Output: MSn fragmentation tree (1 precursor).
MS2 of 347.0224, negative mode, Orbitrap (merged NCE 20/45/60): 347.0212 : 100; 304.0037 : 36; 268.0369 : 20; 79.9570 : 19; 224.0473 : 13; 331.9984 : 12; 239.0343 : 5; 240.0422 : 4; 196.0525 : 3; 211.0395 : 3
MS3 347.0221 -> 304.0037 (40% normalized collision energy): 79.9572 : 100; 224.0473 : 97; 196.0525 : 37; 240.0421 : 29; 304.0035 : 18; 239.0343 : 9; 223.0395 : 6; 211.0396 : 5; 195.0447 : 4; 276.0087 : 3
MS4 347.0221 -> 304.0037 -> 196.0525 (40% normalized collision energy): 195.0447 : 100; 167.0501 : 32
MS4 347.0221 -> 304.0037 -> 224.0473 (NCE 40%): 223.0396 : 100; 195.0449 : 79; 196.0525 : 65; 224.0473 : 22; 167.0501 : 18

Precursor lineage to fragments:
C16H11O7S- -(C2H3O)-> C14H8O6S- -(O3S)-> C14H8O3-
1. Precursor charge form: [M-H]-
2. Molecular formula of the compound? C16H12O7S
3. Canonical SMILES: c1cc2c(=O)c(-c3ccc(OC)c(S(=O)(=O)O)c3)coc2cc1O
